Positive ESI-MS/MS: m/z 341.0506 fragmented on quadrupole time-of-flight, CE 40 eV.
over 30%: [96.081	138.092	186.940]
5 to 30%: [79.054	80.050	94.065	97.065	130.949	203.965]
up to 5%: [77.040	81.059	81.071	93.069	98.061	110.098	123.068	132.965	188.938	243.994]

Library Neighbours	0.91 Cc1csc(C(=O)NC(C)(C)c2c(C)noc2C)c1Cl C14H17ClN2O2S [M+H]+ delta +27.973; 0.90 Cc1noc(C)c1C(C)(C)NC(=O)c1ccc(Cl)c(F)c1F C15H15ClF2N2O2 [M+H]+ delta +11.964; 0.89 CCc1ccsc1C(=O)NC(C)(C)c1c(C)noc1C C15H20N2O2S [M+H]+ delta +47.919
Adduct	[M+H]+
Neutral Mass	340.0423
Formula	C14H17BrN2O3
Fragments	203.965 C6H7BrNO2+, 186.940 C6H4BrO2+, 138.092 C8H12NO+, 96.081 C6H10N+, 80.050 C5H6N+
Smiles	Cc1noc(C)c1C(C)(C)NC(=O)c1cc(C)c(Br)o1
Name	5-bromo-N-[2-(3,5-dimethyl-1,2-oxazol-4-yl)propan-2-yl]-4-methylfuran-2-carboxamide
